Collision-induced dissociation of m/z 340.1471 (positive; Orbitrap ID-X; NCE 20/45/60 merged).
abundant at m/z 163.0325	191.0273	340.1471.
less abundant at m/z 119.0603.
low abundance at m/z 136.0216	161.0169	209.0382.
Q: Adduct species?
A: [M+H]+
Q: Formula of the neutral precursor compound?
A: C19H21N3OS
Q: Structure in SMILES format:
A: Cc1ccc2c(N)c(C(=O)Nc3ccc(C(C)(C)C)cc3)sc2n1
